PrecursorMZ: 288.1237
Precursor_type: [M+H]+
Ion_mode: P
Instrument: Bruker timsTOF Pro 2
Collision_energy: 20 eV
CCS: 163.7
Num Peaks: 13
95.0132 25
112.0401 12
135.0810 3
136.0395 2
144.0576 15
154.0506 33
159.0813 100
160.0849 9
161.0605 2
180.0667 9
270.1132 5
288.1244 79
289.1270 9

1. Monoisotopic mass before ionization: 287.1158
2. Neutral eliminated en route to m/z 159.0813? C5H7NO3
3. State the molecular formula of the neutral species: C16H17NO4
4. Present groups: amide, alcohol, methoxy, benzene ring, pyrrolidine, furan
5. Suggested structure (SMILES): o1cccc1C(=O)N1CC(O)CC1c1cccc(OC)c1
